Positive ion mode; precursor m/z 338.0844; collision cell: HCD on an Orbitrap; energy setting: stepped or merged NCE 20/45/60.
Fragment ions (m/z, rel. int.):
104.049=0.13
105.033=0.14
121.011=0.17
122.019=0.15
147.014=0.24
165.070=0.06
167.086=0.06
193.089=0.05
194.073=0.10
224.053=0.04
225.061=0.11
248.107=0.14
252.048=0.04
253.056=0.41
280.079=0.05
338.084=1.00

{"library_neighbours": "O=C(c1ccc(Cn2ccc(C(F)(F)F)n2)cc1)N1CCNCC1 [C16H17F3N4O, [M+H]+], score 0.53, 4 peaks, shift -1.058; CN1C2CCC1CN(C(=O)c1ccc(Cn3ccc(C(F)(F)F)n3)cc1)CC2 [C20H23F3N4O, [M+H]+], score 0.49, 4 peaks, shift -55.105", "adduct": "[M+H]+", "neutral_mass": "337.0773", "formula": "C19H15NO3S", "rdbe": "13", "smiles": "O=C1OCCC1Sc1nc(-c2ccccc2)c(-c2ccccc2)o1", "name": "3-[(4,5-diphenyl-1,3-oxazol-2-yl)sulfanyl]dihydro-2(3H)-furanone"}
